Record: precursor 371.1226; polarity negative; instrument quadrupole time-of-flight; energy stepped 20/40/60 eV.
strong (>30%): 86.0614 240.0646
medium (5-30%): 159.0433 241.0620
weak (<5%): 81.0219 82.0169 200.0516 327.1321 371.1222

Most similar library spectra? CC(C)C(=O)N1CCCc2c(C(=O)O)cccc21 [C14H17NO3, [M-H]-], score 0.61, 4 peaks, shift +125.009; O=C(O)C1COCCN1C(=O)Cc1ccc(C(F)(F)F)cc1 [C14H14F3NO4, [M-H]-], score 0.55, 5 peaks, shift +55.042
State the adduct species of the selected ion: [M-H]-
Possible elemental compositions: C17H19F3N2O4 (+0.5 ppm), C11H21FN4O9 (+1.7 ppm), C12H20ClF3N6O2 (+2.8 ppm), C14H27Cl2FN4S (-5.0 ppm), C18H26FO3PS (-6.9 ppm); 111 CHNOPSFCl formulas within 10 ppm
Elemental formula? C17H19F3N2O4
Structure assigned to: 2,2-dimethyl-2-[(5-oxo-1-{[2-(trifluoromethyl)phenyl]methyl}pyrrolidin-3-yl)carbamoyl]acetic acid
Top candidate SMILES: CC(C)(C(=O)O)C(=O)NC1CC(=O)N(Cc2ccccc2C(F)(F)F)C1
